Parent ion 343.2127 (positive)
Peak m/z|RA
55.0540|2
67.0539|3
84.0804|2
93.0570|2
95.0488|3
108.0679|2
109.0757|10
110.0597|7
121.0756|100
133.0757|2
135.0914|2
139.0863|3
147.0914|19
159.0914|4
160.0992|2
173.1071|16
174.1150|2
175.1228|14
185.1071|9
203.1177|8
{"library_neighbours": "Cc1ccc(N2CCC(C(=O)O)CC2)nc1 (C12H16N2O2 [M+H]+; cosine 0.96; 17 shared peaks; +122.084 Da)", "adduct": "[M+H]+", "formula": "C19H26N4O2", "rdbe": "9", "smiles": "Cc1ccc(N2CCC(C(=O)N3CCN(C4CC4)C(=O)C3)CC2)nc1", "instrument": "Orbitrap ID-X", "collision_energy": "NCE 60%"}
